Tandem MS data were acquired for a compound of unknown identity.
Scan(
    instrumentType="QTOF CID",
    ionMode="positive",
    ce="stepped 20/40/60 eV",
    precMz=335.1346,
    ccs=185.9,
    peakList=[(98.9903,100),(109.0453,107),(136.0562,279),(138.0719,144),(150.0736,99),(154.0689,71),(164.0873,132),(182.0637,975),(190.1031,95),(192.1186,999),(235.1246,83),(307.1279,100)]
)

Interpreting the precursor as [M+H]+ gives M = 335.1346 - 1.0073, i.e. 334.1273 Da.
formula_candidates=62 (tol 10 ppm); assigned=C16H19FN4OS; error=+2.9 ppm; rdbe=9
With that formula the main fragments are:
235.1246 C13H16FN2O+, loss of C3H4N2S
192.1186 C12H15FN+, loss of C4H5N3OS
190.1031 C12H13FN+, loss of C4H7N3OS
164.0873 C10H11FN+, loss of C6H9N3OS
138.0719 C8H9FN+, loss of C8H11N3OS
136.0562 C8H7FN+, loss of C8H13N3OS
109.0453 C7H6F+, loss of C9H14N4OS; fluorobenzyl
Give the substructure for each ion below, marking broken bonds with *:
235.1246 *C(=O)NC1CCCN(c2cc(C)ccc2F)C1
192.1186 *C1CCCN(c2cc(C)ccc2F)C1
190.1031 *C1CCCN(c2cc(C)ccc2F)C1
109.0453 *c1cc(C)ccc1F
On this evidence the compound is N-[1-(2-fluoro-5-methylphenyl)piperidin-3-yl]-4-methyl-1,2,3-thiadiazole-5-carboxamide (C16H19FN4OS), SMILES Cc1ccc(F)c(N2CCCC(NC(=O)c3snnc3C)C2)c1.
